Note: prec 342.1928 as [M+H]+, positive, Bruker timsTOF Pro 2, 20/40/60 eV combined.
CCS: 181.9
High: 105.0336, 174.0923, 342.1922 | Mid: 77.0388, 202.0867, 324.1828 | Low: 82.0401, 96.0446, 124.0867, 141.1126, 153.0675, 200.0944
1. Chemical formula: C18H23N5O2
2. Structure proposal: c1nnc(CNC(=O)C2CCCN2C(=O)c2ccccc2)n1C(C)C
